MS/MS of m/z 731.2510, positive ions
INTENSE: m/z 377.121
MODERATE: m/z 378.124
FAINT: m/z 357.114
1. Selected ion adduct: [2M+Na]+
2. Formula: C16H17F3N4O2
3. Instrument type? Bruker timsTOF Pro 2
4. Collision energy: 40 eV
5. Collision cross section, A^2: 269.5
